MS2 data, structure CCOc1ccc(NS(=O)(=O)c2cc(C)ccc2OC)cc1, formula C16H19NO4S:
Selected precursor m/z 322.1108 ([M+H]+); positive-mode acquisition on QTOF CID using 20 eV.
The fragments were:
{108.0448, 0.157} [C6H6NO+]
{109.0530, 0.066} [C6H7NO+]
{124.0402, 0.029}
{136.0764, 0.968} [C8H10NO+]
{137.0839, 1.000} [C8H11NO+]
{152.0709, 0.752}
